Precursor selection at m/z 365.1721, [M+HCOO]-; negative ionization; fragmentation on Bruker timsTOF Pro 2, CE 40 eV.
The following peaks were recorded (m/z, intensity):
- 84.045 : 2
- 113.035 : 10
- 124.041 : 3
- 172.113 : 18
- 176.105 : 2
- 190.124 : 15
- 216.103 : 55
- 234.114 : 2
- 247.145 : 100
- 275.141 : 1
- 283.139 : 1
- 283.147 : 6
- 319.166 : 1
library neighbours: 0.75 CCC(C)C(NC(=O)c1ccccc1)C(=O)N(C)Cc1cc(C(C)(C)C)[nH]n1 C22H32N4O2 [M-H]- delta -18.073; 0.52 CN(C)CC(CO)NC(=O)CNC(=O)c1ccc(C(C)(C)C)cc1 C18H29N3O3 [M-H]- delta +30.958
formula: C17H24N2O4
fragments: 247.145 C14H19N2O2-, 216.103 C13H14NO2-, 190.124 C12H16NO-, 172.113 C12H14N-, 113.035 C4H5N2O2-
name: 4-tert-butyl-N-[2-(3,4-dihydroxypyrrolidin-1-yl)-2-oxoethyl]benzamide
smiles: CC(C)(C)c1ccc(C(=O)NCC(=O)N2CC(O)C(O)C2)cc1
